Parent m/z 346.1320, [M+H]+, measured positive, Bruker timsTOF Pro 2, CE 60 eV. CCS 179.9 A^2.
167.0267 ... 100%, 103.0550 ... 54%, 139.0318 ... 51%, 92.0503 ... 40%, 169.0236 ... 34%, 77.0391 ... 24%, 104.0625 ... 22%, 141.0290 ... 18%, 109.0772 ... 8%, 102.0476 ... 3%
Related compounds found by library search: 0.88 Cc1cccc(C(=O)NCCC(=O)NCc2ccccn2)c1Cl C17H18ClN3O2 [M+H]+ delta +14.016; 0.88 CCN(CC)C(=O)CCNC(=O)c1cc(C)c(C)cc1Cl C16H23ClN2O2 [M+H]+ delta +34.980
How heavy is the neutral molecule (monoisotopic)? 345.1244
Candidate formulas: C18H20ClN3O2 (+0.9 ppm), C11H17ClFN9O (+5.4 ppm), C13H26ClFNO4P (-7.2 ppm); 64 CHNOPSFCl formulas within 10 ppm
Which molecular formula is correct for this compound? C18H20ClN3O2
Name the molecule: 3-[(2-chloro-4,5-dimethylphenyl)formamido]-N-[(pyridin-2-yl)methyl]propanamide
Structure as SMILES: Cc1cc(Cl)c(C(=O)NCCC(=O)NCc2ccccn2)cc1C
